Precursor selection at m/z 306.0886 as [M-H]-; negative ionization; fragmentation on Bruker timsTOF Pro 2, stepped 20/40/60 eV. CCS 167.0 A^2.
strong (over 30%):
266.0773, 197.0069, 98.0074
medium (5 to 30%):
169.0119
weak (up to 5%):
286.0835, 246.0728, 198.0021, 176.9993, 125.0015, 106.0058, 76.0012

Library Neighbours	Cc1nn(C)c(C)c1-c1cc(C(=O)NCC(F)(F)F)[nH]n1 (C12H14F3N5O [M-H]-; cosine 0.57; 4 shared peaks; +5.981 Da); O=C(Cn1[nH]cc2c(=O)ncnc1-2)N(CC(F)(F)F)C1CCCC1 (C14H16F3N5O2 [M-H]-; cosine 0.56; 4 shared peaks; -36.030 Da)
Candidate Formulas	C17H13N3O3 (+0.6 ppm), C12H16F3N3OS (-2.4 ppm), C11H19Cl2N5O (-2.6 ppm), C14H20ClF2NS (-4.7 ppm), C9H17F4N3O2S (-6.1 ppm); 49 CHNOPSFCl formulas within 10 ppm
Formula	C12H16F3N3OS
Rdbe	5
Smiles	CCC1(NC(=O)NC(c2nc(C)cs2)C(F)(F)F)CC1
